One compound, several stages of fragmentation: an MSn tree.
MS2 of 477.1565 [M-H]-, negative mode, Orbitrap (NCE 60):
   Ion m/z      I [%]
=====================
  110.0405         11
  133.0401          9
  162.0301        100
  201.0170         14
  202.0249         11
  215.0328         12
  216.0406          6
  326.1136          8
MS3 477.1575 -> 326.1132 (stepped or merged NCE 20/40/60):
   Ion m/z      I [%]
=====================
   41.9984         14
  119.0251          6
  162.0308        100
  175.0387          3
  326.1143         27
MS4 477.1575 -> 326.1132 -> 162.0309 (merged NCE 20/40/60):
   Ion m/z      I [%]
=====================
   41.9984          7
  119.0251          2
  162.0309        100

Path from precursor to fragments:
C25H22FN4O5- -(C8H6FNO)-> C17H16N3O4- -(C10H12O2)-> C7H4N3O2-
Q: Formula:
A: C25H23FN4O5
Q: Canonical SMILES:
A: COc1ccc(CCn2c(=O)c3ncccc3n(CC(=O)Nc3ccc(F)cc3)c2=O)cc1OC
